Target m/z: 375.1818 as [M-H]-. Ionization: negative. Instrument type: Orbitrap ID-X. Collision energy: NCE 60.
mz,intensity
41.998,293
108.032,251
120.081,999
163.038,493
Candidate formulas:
C14H28N6O4S (-0.5 ppm), C22H24N4O2 (-2.3 ppm), C17H32F4S2 (+2.4 ppm), C13H26FN8O2P (-2.6 ppm); 37 CHNOPSFCl formulas within 5 ppm
Molecular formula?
C22H24N4O2
PRECURSOR_FORMULA:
C22H23N4O2-
Q: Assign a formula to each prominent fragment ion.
163.038 C7H5N3O2-; 120.081 C8H10N-; 41.998 CNO-
Proposed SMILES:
Cc1cccc(C)c1NC(=O)CNC(=O)c1cnn(Cc2ccccc2)c1C
